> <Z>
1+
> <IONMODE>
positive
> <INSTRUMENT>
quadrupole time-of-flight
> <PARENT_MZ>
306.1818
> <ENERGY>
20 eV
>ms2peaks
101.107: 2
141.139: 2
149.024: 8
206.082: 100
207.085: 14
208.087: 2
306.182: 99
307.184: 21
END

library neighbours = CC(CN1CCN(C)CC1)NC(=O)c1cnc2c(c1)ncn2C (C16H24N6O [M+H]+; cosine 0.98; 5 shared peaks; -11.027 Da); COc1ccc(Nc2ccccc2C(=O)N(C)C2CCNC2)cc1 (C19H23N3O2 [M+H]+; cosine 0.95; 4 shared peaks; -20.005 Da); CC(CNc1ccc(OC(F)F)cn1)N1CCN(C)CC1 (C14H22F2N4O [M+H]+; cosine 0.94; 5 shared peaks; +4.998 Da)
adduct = [M+H]+
formula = C16H23N3O3
smiles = N1(C(C)CNC(=O)c2cccc3c2OCO3)CCN(C)CC1
